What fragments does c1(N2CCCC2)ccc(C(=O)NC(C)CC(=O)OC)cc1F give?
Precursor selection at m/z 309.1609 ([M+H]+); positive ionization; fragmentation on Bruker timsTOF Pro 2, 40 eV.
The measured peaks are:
{"msms": [[150.0356, 999, "C8H5FNO+"], [164.0875, 150, "C10H11FN+"], [167.0618, 119, "C8H8FN2O+"], [192.0822, 642, "C11H11FNO+"], [193.0810, 215], [267.1144, 92, "C13H16FN2O3+"], [309.1608, 108, "C16H22FN2O3+"]]}
